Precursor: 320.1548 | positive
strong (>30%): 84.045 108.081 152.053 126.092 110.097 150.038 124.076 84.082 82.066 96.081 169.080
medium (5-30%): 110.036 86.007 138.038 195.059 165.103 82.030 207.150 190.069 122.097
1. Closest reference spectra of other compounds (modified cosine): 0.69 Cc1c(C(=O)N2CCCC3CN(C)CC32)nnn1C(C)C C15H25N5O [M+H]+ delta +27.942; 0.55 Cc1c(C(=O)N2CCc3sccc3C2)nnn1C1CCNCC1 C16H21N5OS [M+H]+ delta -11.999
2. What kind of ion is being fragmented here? [M+H]+
3. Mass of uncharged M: 319.1467
4. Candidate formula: C15H21N5OS
5. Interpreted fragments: 169.080 C8H13N2S+, 152.053 C8H10NS+, 150.038 C8H8NS+, 110.036 C4H4N3O+, 96.081 C6H10N+, 84.082 C5H10N+, 84.045 C4H6NO+, 82.066 C5H8N+
6. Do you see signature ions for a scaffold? 84.082 = tetrahydropyridinium (piperidine type)
7. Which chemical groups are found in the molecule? amide, piperidine, thiazole
8. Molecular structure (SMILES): Cc1c(C(=O)N2CCC(c3nccs3)CC2)nnn1C(C)C
9. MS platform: Bruker timsTOF Pro 2
10. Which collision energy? 40 eV
11. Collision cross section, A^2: 174.6
